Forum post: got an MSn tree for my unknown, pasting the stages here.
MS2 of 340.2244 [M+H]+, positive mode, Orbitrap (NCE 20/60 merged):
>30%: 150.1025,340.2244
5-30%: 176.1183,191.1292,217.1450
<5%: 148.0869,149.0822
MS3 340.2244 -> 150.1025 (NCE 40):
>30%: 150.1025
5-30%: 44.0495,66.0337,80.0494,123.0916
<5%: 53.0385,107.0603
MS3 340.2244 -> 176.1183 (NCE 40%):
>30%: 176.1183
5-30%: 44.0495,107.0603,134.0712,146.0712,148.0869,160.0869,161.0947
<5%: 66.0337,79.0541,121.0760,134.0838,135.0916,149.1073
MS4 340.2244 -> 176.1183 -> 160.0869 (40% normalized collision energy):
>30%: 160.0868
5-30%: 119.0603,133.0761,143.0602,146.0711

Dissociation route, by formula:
C18H26N7+ -(C10H14N4)-> C8H12N3+
C18H26N7+ -(C8H12N4)-> C10H14N3+ -(CH4)-> C9H10N3+
Question: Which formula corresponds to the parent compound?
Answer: C18H25N7
Question: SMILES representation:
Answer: Cc1ncnc(N2CCN(c3ccnc(N4CCCC4)n3)CC2)c1C
